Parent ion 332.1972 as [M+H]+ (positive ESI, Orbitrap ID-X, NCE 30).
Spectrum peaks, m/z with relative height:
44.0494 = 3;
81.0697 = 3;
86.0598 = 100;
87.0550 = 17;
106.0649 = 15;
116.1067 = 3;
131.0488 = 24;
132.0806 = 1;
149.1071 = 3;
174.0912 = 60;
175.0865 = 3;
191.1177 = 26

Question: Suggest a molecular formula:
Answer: C18H25N3O3
Question: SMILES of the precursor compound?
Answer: N1CCN(C(=O)NC2CCC(O)CC2)C(c2ccccc2)CC1=O
